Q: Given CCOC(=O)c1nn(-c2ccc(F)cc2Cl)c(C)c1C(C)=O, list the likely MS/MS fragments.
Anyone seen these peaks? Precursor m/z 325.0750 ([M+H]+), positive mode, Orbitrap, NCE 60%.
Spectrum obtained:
High, above 30% of base peak: [170.0167 174.0587 [C10H7FN2+] 209.0275 [C10H7ClFN2+] 43.0178 [C2H3O+] 279.0329 [C13H9ClFN2O2+]]
Mid, 5-30%: [182.0166 173.0509 [C10H6FN2+] 156.9962]
